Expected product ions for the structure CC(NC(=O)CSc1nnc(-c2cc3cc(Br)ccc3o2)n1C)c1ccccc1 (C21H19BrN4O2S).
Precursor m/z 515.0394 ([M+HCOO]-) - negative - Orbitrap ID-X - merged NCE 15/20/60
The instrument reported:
mass  INTENSITY
307.948  100
192.047  99
469.031  54
275.976  40
55.029  37
44.998  35
78.918  26
57.975  22
321.963  19
291.971  17
264.918  6
72.975  6
292.924  5
61.988  4
101.017  4
194.943  2
